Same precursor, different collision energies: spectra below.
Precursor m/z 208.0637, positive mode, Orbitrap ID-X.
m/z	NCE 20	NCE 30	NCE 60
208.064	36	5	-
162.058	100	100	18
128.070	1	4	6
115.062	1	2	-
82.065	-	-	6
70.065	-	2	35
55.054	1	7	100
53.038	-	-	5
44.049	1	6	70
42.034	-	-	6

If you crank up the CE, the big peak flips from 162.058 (C6H12NO2S+) to 55.054 (C4H7+).
By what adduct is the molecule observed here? [M+H]+. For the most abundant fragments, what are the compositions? 162.058 C6H12NO2S+; 70.065 C4H8N+; 55.054 C4H7+; 44.049 C2H6N+. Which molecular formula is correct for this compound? C7H13NO4S. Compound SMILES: CN(CC(=O)O)C1CCS(=O)(=O)C1.
